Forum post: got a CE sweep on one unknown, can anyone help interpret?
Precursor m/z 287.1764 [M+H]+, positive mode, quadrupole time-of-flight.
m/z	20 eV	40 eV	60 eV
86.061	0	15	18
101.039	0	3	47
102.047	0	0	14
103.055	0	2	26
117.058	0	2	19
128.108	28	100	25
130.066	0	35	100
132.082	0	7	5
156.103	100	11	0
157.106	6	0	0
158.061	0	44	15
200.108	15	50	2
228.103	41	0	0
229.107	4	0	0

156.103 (C8H14NO2+) rules the low-energy spectrum, and 130.066 (C9H8N+) rules the high-energy one.
Question: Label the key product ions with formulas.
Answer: 228.103 C14H14NO2+; 200.108 C13H14NO+; 158.061 C10H8NO+; 156.103 C8H14NO2+; 130.066 C9H8N+; 128.108 C7H14NO+; 117.058 C8H7N+; 103.055 C8H7+
Question: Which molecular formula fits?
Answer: C17H22N2O2
Question: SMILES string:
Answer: c1cc(C#C)cc(N(C)C(=O)CCCC(=O)NCCC)c1
